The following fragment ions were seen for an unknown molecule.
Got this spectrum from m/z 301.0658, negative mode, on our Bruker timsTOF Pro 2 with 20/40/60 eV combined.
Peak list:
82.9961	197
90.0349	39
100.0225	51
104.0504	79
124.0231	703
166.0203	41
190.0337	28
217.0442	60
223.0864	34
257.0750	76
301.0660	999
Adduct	[M-H]-
Fragments	257.0750 C14H13N2OS-, 124.0231 C6H6NS-, 104.0504 C7H6N-
Formula	C15H14N2O3S
Smiles	O=C(O)c1cccc(CNC(=O)c2csc(C3CC3)n2)c1
